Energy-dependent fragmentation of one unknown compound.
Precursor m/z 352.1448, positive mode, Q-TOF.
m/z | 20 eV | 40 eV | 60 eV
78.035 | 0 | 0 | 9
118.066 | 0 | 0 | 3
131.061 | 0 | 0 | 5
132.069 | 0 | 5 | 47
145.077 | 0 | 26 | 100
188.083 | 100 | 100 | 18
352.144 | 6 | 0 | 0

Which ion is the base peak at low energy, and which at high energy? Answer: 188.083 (C10H10N3O+) and 145.077 (C9H9N2+), respectively.
Which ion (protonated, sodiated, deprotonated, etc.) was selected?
[M+H]+
Which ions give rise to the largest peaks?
188.083 C10H10N3O+, 145.077 C9H9N2+, 132.069 C8H8N2+
Which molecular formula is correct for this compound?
C15H21N5O3S
Canonical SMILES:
CS(=O)(=O)NC1CCN(C(=O)NCCc2cn3ccccc3n2)C1
Identify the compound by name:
N-(2-{imidazo[1,2-a]pyridin-2-yl}ethyl)-3-methanesulfonamidopyrrolidine-1-carboxamide
